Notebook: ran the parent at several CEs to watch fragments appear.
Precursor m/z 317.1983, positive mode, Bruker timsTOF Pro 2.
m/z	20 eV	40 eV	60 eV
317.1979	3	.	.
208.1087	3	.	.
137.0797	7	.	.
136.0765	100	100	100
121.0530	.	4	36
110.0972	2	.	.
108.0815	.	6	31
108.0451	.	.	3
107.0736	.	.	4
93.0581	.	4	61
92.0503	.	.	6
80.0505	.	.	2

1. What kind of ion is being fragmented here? [M+H]+
2. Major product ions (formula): 136.0765 C8H10NO+; 108.0815 C7H10N+; 93.0581 C6H7N+
3. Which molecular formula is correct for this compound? C17H24N4O2
4. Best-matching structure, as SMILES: n1nc(C)oc1CC1CCC(NC(=O)c2ccn(C)c2CC)C1
